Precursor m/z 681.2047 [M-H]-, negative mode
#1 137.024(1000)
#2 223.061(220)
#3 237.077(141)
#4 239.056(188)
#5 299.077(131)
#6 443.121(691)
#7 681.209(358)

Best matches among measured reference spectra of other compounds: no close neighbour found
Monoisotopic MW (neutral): 682.2109
Molecular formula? C31H38O17
Determine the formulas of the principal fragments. 443.121 C19H23O12-, 223.061 C11H11O5-, 137.024 C7H5O3-
Which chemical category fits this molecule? Hydroxycinnamic acids and derivatives
Identify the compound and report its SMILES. O1C(CO)C(O)C(OC(=O)C=Cc2cc(OC)c(OC)c(OC)c2)C1(CO)OC1OC(COC(=O)c2ccc(O)cc2)C(O)C(O)C1O
Name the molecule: Tenuifoliside A
Name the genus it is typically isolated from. Polygala
Instrument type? Orbitrap ID-X
Energy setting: 20% (normalized)
